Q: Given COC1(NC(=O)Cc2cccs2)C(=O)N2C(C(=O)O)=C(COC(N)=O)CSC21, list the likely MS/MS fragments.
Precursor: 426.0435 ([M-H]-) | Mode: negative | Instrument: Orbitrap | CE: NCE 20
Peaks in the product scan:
abundant: 112.0220 [C5H6NS-] 156.0116 [C6H6NO2S-]
less abundant: 60.0085 [CH2NO2-] 96.9985 [C4H3NS-] 208.0064 210.0218 [C9H8NO3S-] 222.9756 289.0099
low abundance: 41.9981 [CNO-] 153.9960 [C6H4NO2S-] 193.9908 197.0381 [C8H9N2O2S-] 237.0328 [C10H9N2O3S-] 245.0199 321.0361 [C14H13N2O3S2-] 339.0466 [C14H15N2O4S2-]
